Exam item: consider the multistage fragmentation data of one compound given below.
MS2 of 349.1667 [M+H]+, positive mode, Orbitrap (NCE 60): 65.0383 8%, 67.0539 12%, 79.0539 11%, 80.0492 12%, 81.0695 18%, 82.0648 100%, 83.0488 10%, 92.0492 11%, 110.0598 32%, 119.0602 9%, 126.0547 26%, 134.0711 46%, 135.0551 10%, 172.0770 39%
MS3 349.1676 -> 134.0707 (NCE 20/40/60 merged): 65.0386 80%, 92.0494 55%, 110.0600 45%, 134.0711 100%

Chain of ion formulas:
C17H22FN4O3+ -(C10H14FNO3)-> C7H8N3+
{"formula": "C17H21FN4O3", "smiles": "C1CN(C(=O)OCCF)CCC1Cc1nc(-c2cccc(C)n2)no1"}
